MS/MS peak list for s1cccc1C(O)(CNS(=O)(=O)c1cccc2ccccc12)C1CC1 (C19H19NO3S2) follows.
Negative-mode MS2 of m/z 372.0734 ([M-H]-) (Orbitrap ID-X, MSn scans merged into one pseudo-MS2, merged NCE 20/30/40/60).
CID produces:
large (> 30 %): 142.0657, 191.0164 [C10H7O2S-], 206.0272 [C10H8NO2S-], 288.0683
medium (5–30 %): 63.9622 [O2S-], 64.9700 [HO2S-], 78.9730 [HNO2S-], 82.9956 [C4H3S-], 127.0550 [C10H7-], 143.0497, 372.0708 [C19H18NO3S2-]
small (≤ 5 %): 61.9703 [NOS-], 77.9652 [NO2S-], 79.9809 [H2NO2S-], 206.0967, 224.1069
